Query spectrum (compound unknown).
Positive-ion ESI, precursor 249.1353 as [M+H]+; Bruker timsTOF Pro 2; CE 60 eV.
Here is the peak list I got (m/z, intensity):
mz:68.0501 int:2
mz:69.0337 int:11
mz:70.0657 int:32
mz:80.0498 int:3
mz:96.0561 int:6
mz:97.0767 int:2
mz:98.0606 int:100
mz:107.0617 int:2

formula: C12H16N4O2
smiles: O=C1CCCN1CC(=O)N1CCCc2n[nH]cc21
name: 1-(2-oxo-2-{2H,4H,5H,6H,7H-pyrazolo[4,3-b]pyridin-4-yl}ethyl)pyrrolidin-2-one
